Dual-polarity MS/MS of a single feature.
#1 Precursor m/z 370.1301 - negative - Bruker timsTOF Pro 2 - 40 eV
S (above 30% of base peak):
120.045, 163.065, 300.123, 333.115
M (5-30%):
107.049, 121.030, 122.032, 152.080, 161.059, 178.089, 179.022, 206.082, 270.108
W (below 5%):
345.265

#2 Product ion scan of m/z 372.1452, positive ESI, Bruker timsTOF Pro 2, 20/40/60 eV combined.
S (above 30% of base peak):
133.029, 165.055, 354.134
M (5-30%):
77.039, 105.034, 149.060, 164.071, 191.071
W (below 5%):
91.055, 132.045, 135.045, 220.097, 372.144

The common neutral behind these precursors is 371.1374 from 370.1301 as [M-H]-; 371.1379 from 372.1452 as [M+H]+.
formula	C20H21NO6
fragments	from the [M+H]+ precursor, 354.134 C20H20NO5+, 191.071 C11H11O3+, 165.055 C9H9O3+, 149.060 C9H9O2+, 133.029 C8H5O2+
smiles	COc1ccc(CNC(=O)CCc2ccc3c(c2)OCCO3)cc1C(=O)O
